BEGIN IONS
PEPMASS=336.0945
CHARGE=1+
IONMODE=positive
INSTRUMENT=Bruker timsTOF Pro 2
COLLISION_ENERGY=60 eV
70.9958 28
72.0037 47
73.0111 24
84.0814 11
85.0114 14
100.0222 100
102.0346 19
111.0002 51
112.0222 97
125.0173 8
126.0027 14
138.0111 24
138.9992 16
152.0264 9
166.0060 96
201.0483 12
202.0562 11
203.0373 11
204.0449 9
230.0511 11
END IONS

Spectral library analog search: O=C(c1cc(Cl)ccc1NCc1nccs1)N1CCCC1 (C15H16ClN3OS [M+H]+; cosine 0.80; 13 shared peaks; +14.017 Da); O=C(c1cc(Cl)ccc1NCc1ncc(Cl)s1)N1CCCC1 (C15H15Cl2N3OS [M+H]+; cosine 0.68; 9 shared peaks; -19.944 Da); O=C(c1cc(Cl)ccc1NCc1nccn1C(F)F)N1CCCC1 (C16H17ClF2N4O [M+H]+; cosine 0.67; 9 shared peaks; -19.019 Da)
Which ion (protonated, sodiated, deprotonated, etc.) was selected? [M+H]+
Exact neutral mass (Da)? 335.0859
Formula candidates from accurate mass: C10H17ClF3N3O4 (+3.7 ppm), C16H18ClN3OS (+3.9 ppm), C8H13F4N5O5 (+5.8 ppm), C13H18FNO6S (+10.0 ppm); 81 CHNOPSFCl formulas within 10 ppm
Deduce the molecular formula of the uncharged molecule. C16H18ClN3OS
Write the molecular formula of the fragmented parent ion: C16H19ClN3OS+
Label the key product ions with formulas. 166.0060 C8H5ClNO+, 138.0111 C7H5ClN+, 112.0222 C5H6NS+, 111.0002 C6H4Cl+, 100.0222 C4H6NS+
Suggested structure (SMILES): Cc1csc(CNc2ccc(Cl)cc2C(=O)N2CCCC2)n1
Assigned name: 4-chloro-N-[(4-methyl-1,3-thiazol-2-yl)methyl]-2-(pyrrolidine-1-carbonyl)aniline
